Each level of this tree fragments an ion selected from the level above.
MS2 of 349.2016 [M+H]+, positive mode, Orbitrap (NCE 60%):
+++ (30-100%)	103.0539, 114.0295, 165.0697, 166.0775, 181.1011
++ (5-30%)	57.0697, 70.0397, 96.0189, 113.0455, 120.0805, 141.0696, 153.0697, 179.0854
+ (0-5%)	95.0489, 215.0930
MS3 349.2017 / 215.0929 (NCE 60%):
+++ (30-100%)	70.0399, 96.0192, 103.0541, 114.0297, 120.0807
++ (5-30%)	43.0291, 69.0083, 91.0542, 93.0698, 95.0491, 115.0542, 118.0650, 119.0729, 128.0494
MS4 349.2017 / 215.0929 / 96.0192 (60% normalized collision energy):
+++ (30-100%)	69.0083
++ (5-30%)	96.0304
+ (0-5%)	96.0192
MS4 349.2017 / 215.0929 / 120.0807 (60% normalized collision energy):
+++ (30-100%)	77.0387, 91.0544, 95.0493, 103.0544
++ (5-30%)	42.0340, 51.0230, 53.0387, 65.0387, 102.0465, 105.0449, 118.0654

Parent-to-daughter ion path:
C21H25N4O+, minus C10H14 gives C11H11N4O+, minus C8H9N gives C3H2N3O+
C21H25N4O+, minus C10H14 gives C11H11N4O+, minus C3HN3O gives C8H10N+
{"formula": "C21H24N4O", "smiles": "CC(C)(C)n1cnc(C(=O)NCC(c2ccccc2)c2ccccc2)n1"}
